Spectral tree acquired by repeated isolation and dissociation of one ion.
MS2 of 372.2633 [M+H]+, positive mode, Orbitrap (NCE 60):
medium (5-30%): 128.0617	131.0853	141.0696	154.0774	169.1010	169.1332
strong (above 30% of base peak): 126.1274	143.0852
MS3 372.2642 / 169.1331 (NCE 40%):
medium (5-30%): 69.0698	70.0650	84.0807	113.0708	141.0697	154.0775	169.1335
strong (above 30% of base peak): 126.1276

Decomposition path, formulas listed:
C22H34N3O2+, minus C13H17NO gives C9H17N2O+
{"formula": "C22H33N3O2", "smiles": "CC(CN1CCCCC1)NC(=O)NC1c2ccccc2CC12CCOCC2"}
